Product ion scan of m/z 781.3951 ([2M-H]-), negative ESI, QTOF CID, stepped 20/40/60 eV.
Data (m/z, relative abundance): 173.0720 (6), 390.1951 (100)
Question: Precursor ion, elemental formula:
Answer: C44H49N10O4-
Question: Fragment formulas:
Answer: 390.1951 C22H24N5O2-; 173.0720 C10H9N2O-
Question: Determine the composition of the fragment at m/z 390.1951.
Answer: C22H24N5O2-
Question: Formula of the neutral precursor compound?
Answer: C22H25N5O2
Question: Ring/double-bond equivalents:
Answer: 13
Question: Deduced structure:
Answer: c1cc(CN2CCC(NC(=O)c3cc(-c4cccc(OC)c4)n[nH]3)CC2)ccn1
